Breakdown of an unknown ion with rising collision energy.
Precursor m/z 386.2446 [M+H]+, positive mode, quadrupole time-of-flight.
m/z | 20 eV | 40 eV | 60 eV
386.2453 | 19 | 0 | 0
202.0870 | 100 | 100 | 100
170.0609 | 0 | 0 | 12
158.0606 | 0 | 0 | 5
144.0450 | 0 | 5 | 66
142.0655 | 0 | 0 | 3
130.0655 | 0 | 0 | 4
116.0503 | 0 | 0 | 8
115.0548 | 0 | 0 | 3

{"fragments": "202.0870 C12H12NO2+; 170.0609 C11H8NO+; 144.0450 C9H6NO+", "formula": "C22H31N3O3", "smiles": "COCCn1cc(C(=O)N2CCC(CN3CCOCC3)CC2)c2ccccc21"}
